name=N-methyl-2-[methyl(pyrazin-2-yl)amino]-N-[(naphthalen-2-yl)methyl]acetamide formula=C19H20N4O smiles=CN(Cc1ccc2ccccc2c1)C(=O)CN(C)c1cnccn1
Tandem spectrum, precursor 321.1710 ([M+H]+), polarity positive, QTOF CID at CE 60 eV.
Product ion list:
strong (>30%): 81.045 [C4H5N2+] 115.055 122.072 [C6H8N3+] 141.071 [C11H9+]
medium (5-30%): 79.029 [C4H3N2+] 80.037 [C4H4N2+] 93.045 [C5H5N2+] 94.053 [C5H6N2+] 95.061 [C5H7N2+] 108.056 [C5H6N3+] 123.056 135.044 [C6H5N3O+] 150.067 [C7H8N3O+]
weak (<5%): 96.045 [C5H6NO+] 105.045 [C6H5N2+] 121.040 [C6H5N2O+]
Ion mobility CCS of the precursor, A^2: 167.1
